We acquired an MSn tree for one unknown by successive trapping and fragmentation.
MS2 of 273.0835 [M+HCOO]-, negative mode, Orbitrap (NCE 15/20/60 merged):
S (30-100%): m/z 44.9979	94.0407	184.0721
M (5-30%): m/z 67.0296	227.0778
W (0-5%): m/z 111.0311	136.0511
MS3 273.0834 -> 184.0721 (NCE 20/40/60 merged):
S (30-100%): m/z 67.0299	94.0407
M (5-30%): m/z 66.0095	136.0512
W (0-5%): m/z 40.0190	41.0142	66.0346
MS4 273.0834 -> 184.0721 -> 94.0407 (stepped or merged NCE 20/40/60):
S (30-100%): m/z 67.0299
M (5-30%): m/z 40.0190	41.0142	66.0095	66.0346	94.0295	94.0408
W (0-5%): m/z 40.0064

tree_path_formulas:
C9H13N4O6- -(C2H3NO3)-> C7H10N3O3- -(C3H6O3)-> C4H4N3-
What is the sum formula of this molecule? C8H12N4O4. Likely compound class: Organoheterocyclic compounds > Triazines > Triazinones. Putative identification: Decitabine. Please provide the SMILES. Nc1ncn(C2CC(O)C(CO)O2)c(=O)n1.
